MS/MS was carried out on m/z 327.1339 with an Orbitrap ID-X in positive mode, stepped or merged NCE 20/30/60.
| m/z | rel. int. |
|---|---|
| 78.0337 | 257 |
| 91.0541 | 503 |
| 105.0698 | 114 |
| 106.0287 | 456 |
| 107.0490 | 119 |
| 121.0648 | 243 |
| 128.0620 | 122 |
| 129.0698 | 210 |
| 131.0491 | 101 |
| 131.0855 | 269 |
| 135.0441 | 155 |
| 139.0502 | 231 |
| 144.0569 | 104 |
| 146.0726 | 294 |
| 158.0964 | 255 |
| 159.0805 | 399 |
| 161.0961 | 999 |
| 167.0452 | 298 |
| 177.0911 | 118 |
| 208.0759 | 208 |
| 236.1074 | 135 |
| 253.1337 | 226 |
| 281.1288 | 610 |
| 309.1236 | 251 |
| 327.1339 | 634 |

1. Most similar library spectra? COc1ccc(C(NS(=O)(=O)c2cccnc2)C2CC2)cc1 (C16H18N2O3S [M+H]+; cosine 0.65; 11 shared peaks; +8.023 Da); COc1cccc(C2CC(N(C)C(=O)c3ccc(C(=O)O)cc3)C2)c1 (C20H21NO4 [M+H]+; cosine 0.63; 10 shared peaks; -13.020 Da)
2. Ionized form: [M+H]+
3. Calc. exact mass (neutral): 326.1267
4. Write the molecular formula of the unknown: C18H18N2O4
5. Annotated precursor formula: C18H19N2O4+
6. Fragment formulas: 281.1288 C17H17N2O2+; 161.0961 C11H13O+; 159.0805 C11H11O+; 106.0287 C6H4NO+; 91.0541 C7H7+
7. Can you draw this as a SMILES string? COc1ccc(C(NC(=O)c2cc(C(=O)O)ccn2)C2CC2)cc1
